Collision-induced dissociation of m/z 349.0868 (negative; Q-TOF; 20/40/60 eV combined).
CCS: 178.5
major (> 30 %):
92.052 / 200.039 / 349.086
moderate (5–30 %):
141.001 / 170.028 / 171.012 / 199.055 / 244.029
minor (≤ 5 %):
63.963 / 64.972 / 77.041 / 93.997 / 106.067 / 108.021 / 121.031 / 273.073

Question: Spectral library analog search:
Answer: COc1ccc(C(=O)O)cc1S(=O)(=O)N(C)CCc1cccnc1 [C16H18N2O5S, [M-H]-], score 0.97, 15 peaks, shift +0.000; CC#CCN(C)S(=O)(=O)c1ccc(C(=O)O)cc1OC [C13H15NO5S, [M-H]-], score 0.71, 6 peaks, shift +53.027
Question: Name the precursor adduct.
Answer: [M-H]-
Question: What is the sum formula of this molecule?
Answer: C16H18N2O5S
Question: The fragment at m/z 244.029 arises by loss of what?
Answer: C7H7N
Question: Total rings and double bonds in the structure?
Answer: 9
Question: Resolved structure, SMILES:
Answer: COc1ccc(C(=O)O)cc1S(=O)(=O)N(C)CCc1ccccn1
